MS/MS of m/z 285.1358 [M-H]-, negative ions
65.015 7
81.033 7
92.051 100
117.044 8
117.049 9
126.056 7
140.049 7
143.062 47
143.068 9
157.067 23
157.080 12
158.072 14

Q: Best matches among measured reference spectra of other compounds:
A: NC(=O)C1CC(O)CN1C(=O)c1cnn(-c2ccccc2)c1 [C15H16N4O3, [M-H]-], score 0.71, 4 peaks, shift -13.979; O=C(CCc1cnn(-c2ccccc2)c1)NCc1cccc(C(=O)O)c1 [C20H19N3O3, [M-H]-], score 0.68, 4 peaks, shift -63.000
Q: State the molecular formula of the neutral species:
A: C15H18N4O2
Q: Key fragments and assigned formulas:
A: 158.072 C9H8N3-, 143.062 C9H7N2-, 126.056 C6H8NO2-
Q: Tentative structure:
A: CCCC(=O)NCC(=O)Nc1ccn(-c2ccccc2)n1
Q: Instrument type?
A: Bruker timsTOF Pro 2
Q: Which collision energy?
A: 60 eV
Q: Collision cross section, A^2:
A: 177.6
